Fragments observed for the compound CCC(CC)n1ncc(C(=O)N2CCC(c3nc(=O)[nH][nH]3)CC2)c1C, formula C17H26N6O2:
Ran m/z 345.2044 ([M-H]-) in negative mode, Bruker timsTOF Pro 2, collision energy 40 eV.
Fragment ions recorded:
81.046 (0.10) 137.070 (0.06) 138.068 (0.31) 150.066 (0.26) 151.123 (0.06) 167.093 (0.59) 194.129 (0.04) 345.204 (1.00)
